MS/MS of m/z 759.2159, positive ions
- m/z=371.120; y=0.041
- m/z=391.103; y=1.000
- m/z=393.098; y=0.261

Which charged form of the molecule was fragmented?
[2M+Na]+
Neutral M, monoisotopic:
368.1139
Molecular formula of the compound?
C17H21ClN2O5
MS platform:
Bruker timsTOF Pro 2
Collision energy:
20 eV
CCS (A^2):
257.6
